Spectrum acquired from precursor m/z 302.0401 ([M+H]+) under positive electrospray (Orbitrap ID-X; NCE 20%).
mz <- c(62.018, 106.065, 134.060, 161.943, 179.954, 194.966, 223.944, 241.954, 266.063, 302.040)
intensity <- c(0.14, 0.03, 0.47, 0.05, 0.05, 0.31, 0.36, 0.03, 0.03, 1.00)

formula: C16H12ClNOS
neutral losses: ClH (hydrogen chloride) to 266.063
name: 3-chloro-N-methyl-N-phenyl-1-benzothiophene-2-carboxamide
smiles: CN(C(=O)c1sc2ccccc2c1Cl)c1ccccc1
